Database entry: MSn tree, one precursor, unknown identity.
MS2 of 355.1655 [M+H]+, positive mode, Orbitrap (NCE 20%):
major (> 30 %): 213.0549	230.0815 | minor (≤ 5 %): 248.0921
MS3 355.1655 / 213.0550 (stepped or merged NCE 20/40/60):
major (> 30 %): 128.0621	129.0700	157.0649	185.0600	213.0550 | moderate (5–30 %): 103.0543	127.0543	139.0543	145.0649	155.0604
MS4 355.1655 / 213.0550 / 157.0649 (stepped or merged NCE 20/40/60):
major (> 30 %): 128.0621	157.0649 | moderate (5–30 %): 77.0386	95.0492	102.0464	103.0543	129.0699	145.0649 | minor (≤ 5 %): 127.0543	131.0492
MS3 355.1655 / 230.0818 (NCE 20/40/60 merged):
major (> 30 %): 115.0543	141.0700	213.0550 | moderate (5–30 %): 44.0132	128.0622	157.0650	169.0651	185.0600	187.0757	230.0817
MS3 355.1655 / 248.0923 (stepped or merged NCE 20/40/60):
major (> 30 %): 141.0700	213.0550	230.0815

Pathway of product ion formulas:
C20H23N2O4+, minus C7H14N2O gives C13H9O3+, minus C2O2 gives C11H9O+
C20H23N2O4+, minus C7H11NO gives C13H12NO3+
Based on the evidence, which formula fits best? C20H22N2O4. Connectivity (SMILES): NC(=O)c1cccc(-c2cc(OC(=O)NC3CCCCC3)ccc2O)c1.
